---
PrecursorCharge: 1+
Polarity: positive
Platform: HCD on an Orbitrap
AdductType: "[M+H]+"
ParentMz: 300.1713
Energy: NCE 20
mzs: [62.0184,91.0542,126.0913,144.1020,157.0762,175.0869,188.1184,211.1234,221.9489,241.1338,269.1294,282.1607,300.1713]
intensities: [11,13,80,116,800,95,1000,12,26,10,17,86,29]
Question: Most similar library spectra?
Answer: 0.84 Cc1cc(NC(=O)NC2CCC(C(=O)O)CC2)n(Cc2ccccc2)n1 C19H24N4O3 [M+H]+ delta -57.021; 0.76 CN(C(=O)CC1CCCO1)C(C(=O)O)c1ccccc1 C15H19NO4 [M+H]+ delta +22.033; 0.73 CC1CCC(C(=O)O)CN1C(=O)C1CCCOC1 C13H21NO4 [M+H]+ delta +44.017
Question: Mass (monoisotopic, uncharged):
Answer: 299.1634
Question: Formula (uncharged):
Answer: C17H21N3O2
Question: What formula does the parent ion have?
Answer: C17H22N3O2+
Question: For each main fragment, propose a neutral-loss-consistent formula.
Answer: 282.1607 C17H20N3O+, 188.1184 C11H14N3+, 157.0762 C10H9N2+, 144.1020 C7H14NO2+, 126.0913 C7H12NO+
Question: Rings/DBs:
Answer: 9
Question: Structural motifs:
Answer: amide, alcohol, benzene ring, pyrazole
Question: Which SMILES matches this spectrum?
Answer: CN(Cc1cc(-c2ccccc2)n[nH]1)C(=O)C1(O)CCCC1
